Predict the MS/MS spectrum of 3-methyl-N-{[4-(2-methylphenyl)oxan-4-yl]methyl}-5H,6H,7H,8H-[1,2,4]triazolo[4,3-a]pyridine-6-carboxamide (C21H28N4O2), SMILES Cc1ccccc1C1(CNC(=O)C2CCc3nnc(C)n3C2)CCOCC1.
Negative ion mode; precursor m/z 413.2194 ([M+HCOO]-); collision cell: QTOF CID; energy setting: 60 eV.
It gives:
(95.0487; 54)|(96.0564; 2)|(108.0570; 38)|(121.0631; 3)|(136.0875; 100)|(145.1005; 7)|(150.0672; 4)|(164.0826; 2)|(179.0939; 3)
CCS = 198.3
